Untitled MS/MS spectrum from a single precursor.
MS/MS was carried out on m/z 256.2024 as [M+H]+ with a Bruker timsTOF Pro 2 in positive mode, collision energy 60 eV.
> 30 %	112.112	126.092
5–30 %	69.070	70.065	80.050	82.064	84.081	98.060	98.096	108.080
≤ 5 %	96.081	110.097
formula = C13H25N3O2
smiles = NC(=O)C1(O)CCCN(CCN2CCCCC2)C1
name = 3-hydroxy-1-[2-(piperidin-1-yl)ethyl]piperidine-3-carboxamide
